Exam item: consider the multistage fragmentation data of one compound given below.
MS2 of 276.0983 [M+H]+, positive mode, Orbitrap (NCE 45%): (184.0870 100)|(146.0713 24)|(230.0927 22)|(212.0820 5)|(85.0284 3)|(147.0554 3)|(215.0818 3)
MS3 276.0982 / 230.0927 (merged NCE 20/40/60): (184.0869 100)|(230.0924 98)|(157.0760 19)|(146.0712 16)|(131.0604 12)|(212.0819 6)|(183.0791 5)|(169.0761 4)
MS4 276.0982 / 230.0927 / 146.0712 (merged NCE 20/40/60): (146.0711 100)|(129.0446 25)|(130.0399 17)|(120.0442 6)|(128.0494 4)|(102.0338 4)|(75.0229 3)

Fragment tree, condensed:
C13H14N3O4+, minus CH2O2 gives C12H12N3O2+, minus C4H4O2 gives C8H8N3+
Proposed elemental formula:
C13H13N3O4
2D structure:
O=C(O)CCC(Nc1ncnc2ccccc12)C(=O)O
